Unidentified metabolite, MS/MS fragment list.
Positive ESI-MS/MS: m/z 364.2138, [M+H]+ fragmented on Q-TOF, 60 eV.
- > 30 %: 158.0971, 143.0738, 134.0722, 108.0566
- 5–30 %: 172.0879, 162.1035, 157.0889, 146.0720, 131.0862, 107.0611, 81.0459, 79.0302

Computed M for [M+H]+: 364.2138 - 1.0073 = 363.2065
Formula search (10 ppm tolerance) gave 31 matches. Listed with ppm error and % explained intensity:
C18H26FN5O2 -1.5 ppm, 100%
C21H25N5O +1.7 ppm, 100%
C19H30N3O2P -2.9 ppm, 100%
C20H30ClN3O -3.3 ppm, 100%
Fragment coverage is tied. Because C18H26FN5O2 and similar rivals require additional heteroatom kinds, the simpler C21H25N5O is chosen (+1.7 ppm; RDBE 12).
How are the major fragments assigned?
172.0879 C10H10N3+, loss of C11H16N2O
162.1035 C9H12N3+, loss of C12H14N2O
158.0971 C11H12N+, loss of C10H14N4O
143.0738 C10H9N+, loss of C11H17N4O
134.0722 C7H8N3+, loss of C14H18N2O
108.0566 C5H6N3+, loss of C16H20N2O
79.0302 C4H3N2+, loss of C17H23N3O
The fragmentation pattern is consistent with Cc1cccc2c(CCNC(=O)C3CCN(c4cnccn4)CC3)c[nH]c12, formula C21H25N5O.
